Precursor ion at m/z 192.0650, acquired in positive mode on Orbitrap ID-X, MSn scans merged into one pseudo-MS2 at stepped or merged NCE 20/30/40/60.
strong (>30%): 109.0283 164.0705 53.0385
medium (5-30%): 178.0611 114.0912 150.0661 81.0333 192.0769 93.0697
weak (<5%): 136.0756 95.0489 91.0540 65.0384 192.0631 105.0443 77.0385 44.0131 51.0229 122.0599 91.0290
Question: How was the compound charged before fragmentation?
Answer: [M+H-H2O]+
Question: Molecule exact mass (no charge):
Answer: 209.0688
Question: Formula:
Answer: C10H11NO4
Question: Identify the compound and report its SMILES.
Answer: Cc1ccoc1C(=O)NC1(C(=O)O)CC1
